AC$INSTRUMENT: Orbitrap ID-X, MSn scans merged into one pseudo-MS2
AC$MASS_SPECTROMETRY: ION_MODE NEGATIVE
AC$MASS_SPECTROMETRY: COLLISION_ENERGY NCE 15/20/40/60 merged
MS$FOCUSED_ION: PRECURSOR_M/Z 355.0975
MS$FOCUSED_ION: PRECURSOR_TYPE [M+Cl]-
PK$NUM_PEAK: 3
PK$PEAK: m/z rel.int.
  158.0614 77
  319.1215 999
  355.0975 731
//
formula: C17H21ClN2O2
fragments: 319.1215 C17H20ClN2O2-; 158.0614 C10H8NO-
rdbe: 8
smiles: O=C(NC1CCCCC1)c1cc(NC(=O)C2CC2)ccc1Cl
